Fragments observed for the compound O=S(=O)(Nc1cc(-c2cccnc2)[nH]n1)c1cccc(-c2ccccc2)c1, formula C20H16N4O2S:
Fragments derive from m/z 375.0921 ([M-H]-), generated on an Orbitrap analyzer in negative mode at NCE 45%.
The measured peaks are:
S (above 30% of base peak)	217.0330
M (5-30%)	63.9620; 169.0657
